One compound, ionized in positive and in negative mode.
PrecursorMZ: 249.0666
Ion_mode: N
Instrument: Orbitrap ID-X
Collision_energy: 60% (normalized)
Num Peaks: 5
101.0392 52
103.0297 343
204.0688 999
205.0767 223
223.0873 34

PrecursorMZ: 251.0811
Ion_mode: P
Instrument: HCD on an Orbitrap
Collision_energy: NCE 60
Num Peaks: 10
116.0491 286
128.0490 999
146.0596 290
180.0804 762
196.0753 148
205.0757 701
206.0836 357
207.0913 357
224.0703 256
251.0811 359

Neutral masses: 250.0739 from 249.0666 as [M-H]-, 250.0738 from 251.0811 as [M+H]+.
FORMULA: C15H10N2O2
FRAGMENTS: from the [M-H]- precursor, 205.0767 C14H9N2-, 204.0688 C14H8N2-
SMILES: O=C(O)c1cc(-c2cccnc2)nc2ccccc12
